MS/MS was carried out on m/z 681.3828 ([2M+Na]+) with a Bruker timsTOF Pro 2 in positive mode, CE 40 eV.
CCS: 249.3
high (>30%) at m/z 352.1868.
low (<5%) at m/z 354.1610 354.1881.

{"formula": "C16H23N7O", "fragments": "352.1868 C16H23N7NaO+"}
